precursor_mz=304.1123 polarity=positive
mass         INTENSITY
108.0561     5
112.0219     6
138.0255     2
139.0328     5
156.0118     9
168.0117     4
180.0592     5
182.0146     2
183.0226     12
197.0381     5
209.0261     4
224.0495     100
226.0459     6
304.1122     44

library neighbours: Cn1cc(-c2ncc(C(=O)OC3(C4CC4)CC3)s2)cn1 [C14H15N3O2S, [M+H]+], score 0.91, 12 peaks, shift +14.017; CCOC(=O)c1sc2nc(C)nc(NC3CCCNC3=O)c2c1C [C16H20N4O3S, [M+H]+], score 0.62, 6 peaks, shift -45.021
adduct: [M+H]+
formula: C15H17N3O2S
fragments: 226.0459 C12H8N3S+, 224.0495 C9H10N3O2S+, 209.0261 C8H7N3O2S+, 180.0592 C8H10N3S+
groups: ester, pyrazole, thiazole
smiles: Cc1nc(-c2cnn(C)c2)sc1C(=O)OC1(C2CC2)CC1
name: [1,1'-bi(cyclopropane)]-1-yl 4-methyl-2-(1-methyl-1H-pyrazol-4-yl)-1,3-thiazole-5-carboxylate
instrument: Bruker timsTOF Pro 2
collision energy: stepped 20/40/60 eV
ccs: 175.6
